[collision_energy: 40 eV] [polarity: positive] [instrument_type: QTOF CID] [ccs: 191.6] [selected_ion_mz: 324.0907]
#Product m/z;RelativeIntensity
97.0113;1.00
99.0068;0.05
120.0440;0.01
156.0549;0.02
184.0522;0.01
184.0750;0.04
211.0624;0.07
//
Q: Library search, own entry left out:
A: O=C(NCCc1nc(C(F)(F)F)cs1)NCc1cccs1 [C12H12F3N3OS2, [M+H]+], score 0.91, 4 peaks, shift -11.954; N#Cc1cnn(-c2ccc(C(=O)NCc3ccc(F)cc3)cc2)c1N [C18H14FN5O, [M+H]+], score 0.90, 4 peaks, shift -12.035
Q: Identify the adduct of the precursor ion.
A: [M+H]+
Q: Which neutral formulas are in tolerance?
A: C10H20F3NO3S2 (-0.8 ppm), C16H13N5OS (-2.0 ppm), C8H12ClF2N9O (+4.0 ppm), C16H10FN5O2 (+4.9 ppm); 65 CHNOPSFCl formulas within 10 ppm
Q: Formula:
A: C16H13N5OS
Q: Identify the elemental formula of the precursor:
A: C16H14N5OS+
Q: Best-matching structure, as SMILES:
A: c1cc(-n2ncc(C#N)c2N)ccc1C(=O)NCc1ccsc1
Q: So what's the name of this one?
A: 4-(5-amino-4-cyano-1H-pyrazol-1-yl)-N-[(thiophen-3-yl)methyl]benzamide
